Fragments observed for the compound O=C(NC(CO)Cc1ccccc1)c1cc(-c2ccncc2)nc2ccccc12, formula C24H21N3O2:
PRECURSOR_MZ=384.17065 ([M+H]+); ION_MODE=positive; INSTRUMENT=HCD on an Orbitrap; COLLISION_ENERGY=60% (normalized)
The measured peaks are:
m/z 262.09678  2, 251.08082  3, 250.09679  21, 238.07310  10, 220.09914  7, 207.09864  12, 206.08344  100, 205.07581  7.
